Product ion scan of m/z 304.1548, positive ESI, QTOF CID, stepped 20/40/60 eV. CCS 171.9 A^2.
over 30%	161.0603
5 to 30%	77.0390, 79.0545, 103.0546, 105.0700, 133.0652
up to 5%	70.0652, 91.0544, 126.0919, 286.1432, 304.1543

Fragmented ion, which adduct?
[M+H]+
What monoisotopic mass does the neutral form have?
303.1471
The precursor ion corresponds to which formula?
C17H22NO4+
Can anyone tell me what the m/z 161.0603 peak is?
C10H9O2+
The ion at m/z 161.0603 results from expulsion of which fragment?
C7H13NO2
Write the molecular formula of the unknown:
C17H21NO4
Sum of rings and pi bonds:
8
Candidate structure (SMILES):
CC(CN(C(=O)c1ccc2c(c1)CCOC2)C1CC1)C(=O)O
What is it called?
3-[N-cyclopropyl-1-(3,4-dihydro-1H-2-benzopyran-6-yl)formamido]-2-methylpropanoic acid
